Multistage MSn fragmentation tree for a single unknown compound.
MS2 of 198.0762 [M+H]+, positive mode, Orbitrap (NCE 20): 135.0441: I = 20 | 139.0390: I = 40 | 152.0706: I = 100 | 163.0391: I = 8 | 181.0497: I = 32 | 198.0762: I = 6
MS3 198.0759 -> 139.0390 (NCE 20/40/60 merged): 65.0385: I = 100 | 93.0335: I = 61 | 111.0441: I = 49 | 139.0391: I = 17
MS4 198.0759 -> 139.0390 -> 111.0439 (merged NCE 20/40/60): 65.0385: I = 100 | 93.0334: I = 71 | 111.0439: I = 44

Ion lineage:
C9H12NO4+ -(C2H5NO)-> C7H7O3+ -(CO)-> C6H7O2+
1. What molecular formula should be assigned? C9H11NO4
2. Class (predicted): Organic acids and derivatives > Carboxylic acids and derivatives
3. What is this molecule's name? Dl-dopa
4. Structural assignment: NC(Cc1ccc(O)c(O)c1)C(=O)O
5. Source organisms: Mucuna pruriens, Vicia faba, among others
